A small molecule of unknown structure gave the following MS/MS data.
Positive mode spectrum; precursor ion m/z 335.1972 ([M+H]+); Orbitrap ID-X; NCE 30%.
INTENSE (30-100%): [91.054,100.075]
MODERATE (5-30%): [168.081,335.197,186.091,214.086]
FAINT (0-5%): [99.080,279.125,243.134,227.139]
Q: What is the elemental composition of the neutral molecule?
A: C18H26N2O4
Q: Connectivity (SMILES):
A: O=C(OCc1ccccc1)N1CCCC(O)(CN2CCOCC2)C1
